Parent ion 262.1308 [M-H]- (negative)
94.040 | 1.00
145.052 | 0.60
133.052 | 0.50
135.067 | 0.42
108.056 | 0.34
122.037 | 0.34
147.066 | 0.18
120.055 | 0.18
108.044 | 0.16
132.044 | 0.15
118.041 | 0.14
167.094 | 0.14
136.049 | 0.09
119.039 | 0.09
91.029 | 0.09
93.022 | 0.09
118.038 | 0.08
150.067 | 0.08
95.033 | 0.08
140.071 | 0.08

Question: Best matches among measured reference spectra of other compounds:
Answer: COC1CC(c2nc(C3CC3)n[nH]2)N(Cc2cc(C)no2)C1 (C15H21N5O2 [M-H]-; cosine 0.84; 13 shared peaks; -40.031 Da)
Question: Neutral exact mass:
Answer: 263.1382
Question: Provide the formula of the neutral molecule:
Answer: C12H17N5O2
Question: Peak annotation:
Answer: 167.094 C7H11N4O-, 145.052 C7H5N4-, 135.067 C6H7N4-, 133.052 C6H5N4-, 122.037 C5H4N3O-, 118.041 C6H4N3-, 108.056 C5H6N3-, 94.040 C4H4N3-
Question: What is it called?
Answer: 5-[(2S,4R)-4-methoxy-1-[(3-methyl-1,2-oxazol-5-yl)methyl]pyrrolidin-2-yl]-1H-1,2,4-triazole
Question: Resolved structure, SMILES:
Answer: COC1CC(c2ncn[nH]2)N(Cc2cc(C)no2)C1
Question: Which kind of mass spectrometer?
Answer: Bruker timsTOF Pro 2
Question: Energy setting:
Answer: 40 eV
Question: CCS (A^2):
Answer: 185.0
